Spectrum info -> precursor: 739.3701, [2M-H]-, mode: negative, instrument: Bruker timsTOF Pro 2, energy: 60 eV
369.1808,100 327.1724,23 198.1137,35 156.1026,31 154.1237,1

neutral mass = 370.1893
formula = C21H26N2O4
fragments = 369.1808 C21H25N2O4-, 327.1724 C19H23N2O3-, 198.1137 C10H16NO3-, 156.1026 C8H14NO2-
smiles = CC(=O)N1C=Cc2ccccc2C1CC(=O)N1CCCC(CCC(=O)O)C1
